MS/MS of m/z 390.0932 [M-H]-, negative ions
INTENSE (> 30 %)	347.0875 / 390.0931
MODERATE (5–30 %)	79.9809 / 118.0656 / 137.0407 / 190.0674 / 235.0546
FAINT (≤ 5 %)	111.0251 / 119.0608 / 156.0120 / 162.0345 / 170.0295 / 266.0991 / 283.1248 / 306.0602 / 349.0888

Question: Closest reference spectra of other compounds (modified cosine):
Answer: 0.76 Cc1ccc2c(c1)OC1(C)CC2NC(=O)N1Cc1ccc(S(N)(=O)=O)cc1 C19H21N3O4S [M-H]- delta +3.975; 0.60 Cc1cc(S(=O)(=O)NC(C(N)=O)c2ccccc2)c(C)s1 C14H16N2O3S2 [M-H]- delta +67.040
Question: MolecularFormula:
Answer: C18H18FN3O4S
Question: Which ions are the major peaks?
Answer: 347.0875 C17H16FN2O3S-; 306.0602 C15H13FNO3S-; 235.0546 C11H11N2O2S-; 190.0674 C11H9FNO-; 156.0120 C6H6NO2S-; 137.0407 C8H6FO-; 118.0656 C8H8N-; 79.9809 H2NO2S-
Question: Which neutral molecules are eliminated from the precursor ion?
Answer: CHNO (isocyanic acid) to 347.0875
Question: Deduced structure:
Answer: CC12CC(NC(=O)N1Cc1ccc(S(N)(=O)=O)cc1)c1cc(F)ccc1O2
Question: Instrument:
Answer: Bruker timsTOF Pro 2
Question: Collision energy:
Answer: stepped 20/40/60 eV
Question: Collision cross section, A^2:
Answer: 185.2
